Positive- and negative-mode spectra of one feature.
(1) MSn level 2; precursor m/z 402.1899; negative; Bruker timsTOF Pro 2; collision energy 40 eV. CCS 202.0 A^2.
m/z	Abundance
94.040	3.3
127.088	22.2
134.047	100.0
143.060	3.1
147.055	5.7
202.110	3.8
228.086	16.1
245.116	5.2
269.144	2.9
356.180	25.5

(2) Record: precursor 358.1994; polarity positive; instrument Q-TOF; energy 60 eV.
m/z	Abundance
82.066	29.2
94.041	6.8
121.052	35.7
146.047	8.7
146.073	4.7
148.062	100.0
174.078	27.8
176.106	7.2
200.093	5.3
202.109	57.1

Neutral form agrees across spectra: 357.1917 from 402.1899 as [M+HCOO]-, 357.1921 from 358.1994 as [M+H]+.
Anyone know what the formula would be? C17H23N7O2. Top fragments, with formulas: from the [M+HCOO]- precursor, 245.116 C11H13N6O-; 202.110 C10H12N5-; 147.055 C8H7N2O-; 134.047 C5H4N5-; 127.088 C6H11N2O-. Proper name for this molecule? 3-ethyl-4-(1-{[1,2,4]triazolo[4,3-b]pyridazin-6-yl}piperidine-4-carbonyl)piperazin-2-one. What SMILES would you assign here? CCC1C(=O)NCCN1C(=O)C1CCN(c2ccc3nncn3n2)CC1.
